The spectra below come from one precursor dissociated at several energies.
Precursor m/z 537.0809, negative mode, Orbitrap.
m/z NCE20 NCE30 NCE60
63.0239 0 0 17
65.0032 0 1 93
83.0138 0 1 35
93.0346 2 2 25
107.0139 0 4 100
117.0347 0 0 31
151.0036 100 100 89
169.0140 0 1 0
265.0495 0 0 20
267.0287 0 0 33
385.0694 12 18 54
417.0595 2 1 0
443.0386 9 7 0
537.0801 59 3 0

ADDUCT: [M-H]-
FRAGMENTS: 385.0694 C23H13O6-, 267.0287 C15H7O5-, 151.0036 C7H3O4-, 93.0346 C6H5O-, 63.0239 C5H3-
FORMULA: C30H18O10
CLASS: Phenylpropanoids and polyketides > Flavonoids > Biflavonoids and polyflavonoids
SMILES: O=c1c(-c2c(O)cc(O)c3c(=O)cc(-c4ccc(O)cc4)oc23)c(-c2ccc(O)cc2)oc2cc(O)cc(O)c12
NAME: 3,8'-Biapigenin
MAIN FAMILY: Hypericaceae
